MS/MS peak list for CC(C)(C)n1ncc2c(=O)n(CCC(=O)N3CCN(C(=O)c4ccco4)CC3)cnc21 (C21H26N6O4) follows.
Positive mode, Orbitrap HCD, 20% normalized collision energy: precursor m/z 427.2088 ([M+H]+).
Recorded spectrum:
427.209 6 C21H27N6O4+
371.146 100 C17H19N6O4+
247.119 32 C12H15N4O2+
235.108 12 C12H15N2O3+
191.056 49 C8H7N4O2+
